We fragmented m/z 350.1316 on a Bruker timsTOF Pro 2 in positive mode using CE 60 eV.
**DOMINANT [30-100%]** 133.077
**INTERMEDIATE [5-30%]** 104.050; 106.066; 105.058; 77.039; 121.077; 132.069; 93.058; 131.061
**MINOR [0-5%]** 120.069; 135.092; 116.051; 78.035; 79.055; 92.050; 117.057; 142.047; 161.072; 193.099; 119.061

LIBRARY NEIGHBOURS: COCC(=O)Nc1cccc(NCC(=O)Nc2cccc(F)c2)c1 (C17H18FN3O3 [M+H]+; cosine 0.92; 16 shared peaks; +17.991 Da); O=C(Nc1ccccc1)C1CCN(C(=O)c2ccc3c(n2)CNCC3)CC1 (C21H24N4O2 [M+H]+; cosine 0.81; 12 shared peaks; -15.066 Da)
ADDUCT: [M+H]+
FORMULA: C17H17F2N3O3
FRAGMENTS: 132.069 C8H8N2+, 106.066 C7H8N+
SMILES: COCC(=O)Nc1cccc(NCC(=O)Nc2ccc(F)c(F)c2)c1
